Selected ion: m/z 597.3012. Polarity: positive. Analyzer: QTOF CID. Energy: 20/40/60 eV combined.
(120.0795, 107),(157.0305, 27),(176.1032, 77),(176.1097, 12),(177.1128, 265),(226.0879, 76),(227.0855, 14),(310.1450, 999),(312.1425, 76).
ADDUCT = [2M+Na]+
FORMULA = C14H25NO3S
SMILES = CC1OCCC1S(=O)C(C)C(=O)NC1CCCCC1
